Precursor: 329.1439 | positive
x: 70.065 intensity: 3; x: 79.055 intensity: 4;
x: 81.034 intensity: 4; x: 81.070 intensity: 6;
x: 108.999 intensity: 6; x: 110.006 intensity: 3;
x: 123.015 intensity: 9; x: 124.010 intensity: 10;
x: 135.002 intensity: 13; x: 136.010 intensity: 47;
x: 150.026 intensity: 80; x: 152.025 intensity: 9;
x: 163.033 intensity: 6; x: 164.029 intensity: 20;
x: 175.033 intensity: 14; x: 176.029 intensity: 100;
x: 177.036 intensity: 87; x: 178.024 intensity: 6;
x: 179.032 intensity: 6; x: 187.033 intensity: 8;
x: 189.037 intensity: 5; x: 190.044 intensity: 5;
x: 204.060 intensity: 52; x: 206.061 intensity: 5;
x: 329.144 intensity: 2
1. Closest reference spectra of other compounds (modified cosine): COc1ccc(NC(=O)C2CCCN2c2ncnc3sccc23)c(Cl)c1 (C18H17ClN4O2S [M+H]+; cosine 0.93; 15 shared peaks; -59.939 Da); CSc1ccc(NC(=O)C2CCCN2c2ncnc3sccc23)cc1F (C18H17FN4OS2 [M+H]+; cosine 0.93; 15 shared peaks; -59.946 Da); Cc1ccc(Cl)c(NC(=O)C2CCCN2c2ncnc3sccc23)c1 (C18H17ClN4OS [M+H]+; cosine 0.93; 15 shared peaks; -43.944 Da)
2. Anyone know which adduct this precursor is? [M+H]+
3. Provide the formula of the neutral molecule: C17H20N4OS
4. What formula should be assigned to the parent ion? C17H21N4OS+
5. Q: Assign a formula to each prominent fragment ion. 204.060 C10H10N3S+; 176.029 C8H6N3S+; 136.010 C6H4N2S+
6. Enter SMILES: O=C(C1CCCN1c1ncnc2sccc12)N1CC2CCC1C2
7. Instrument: Bruker timsTOF Pro 2
8. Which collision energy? 60 eV
9. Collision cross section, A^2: 175.8
